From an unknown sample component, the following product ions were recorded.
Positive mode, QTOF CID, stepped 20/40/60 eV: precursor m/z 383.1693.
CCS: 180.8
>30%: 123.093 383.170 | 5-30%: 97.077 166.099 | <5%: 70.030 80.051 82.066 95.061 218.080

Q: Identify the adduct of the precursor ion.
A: [M+H]+
Q: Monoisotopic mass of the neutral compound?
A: 382.1617
Q: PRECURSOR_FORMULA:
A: C18H22F3N4O2+
Q: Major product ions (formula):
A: 97.077 C5H9N2+
Q: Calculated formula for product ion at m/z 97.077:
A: C5H9N2+
Q: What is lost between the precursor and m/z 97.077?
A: C13H13F3N2O2
Q: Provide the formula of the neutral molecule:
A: C18H21F3N4O2
Q: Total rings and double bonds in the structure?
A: 9
Q: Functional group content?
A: urea, benzene ring, pyrazole, trifluoromethyl
Q: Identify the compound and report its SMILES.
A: Cc1nn(C)cc1C(C)NC(=O)NC1(c2cccc(OC(F)(F)F)c2)CC1
Q: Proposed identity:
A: 1-[1-(1,3-dimethyl-1H-pyrazol-4-yl)ethyl]-3-{1-[3-(trifluoromethoxy)phenyl]cyclopropyl}urea
